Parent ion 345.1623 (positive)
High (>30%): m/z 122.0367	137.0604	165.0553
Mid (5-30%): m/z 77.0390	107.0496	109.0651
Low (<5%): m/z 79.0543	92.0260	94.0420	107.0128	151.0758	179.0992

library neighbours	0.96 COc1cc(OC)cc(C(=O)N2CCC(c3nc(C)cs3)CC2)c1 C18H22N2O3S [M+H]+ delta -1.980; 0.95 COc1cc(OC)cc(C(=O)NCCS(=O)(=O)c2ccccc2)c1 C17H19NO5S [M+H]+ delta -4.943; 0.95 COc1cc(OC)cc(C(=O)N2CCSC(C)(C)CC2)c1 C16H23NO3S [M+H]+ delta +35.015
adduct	[M+H]+
neutral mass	344.1536
candidate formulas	C19H21FN2O3 (+4.1 ppm), C16H26Cl2N4 (+4.6 ppm), C11H29ClN6S2 (-9.7 ppm); 64 CHNOPSFCl formulas within 10 ppm
formula	C19H21FN2O3
fragments	165.0553 C9H9O3+, 122.0367 C7H6O2+, 107.0496 C7H7O+
smiles	COc1cc(OC)cc(C(=O)Nc2c(F)cccc2N2CCCC2)c1
instrument	Bruker timsTOF Pro 2
collision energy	40 eV
ccs	182.6
